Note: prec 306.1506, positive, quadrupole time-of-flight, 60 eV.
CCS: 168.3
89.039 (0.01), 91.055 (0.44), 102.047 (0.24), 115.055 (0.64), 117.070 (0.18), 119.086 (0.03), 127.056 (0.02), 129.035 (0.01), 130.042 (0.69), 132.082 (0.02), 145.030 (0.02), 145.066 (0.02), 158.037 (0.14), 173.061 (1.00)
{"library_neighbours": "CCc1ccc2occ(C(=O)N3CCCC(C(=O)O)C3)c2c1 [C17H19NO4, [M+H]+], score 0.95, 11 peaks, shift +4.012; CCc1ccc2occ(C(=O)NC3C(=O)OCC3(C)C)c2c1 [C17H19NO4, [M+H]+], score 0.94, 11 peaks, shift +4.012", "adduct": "[M+H]+", "candidate_formulas": "C17H20FNO3 (+2.0 ppm), C7H21F2N7O2S (-4.0 ppm), C9H19N7O5 (-4.7 ppm), C12H21ClFN5O (+4.8 ppm), C10H23N7S2 (-7.6 ppm); 27 CHNOPSFCl formulas within 10 ppm", "formula": "C17H20FNO3", "fragments": "130.042 C6H7FO2+; 115.055 C6H8FO+; 91.055 C4H8FO+", "smiles": "CCc1ccc2occ(C(=O)NC3(CF)CCOCC3)c2c1"}
